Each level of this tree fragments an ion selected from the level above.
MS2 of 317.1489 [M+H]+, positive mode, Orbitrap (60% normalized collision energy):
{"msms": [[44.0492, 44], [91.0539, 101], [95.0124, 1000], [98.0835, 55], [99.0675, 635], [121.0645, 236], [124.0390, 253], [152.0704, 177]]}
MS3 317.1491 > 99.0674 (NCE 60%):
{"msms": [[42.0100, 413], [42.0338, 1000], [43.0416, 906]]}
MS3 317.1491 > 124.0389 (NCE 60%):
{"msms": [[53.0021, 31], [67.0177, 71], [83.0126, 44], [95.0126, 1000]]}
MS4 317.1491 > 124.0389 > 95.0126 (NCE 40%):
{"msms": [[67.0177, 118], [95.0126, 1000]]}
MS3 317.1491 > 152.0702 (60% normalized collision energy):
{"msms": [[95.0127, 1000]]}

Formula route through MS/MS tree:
C17H21N2O4+ -(C12H12NO3)-> C5H9NO+
C17H21N2O4+ -(C11H15NO2)-> C6H6NO2+ -(CH3N)-> C5H3O2+
C17H21N2O4+ -(C9H11NO2)-> C8H10NO2+
Formula	C17H20N2O4
Smiles	Cc1ccccc1OCC(=O)NCCCNC(=O)c1ccco1
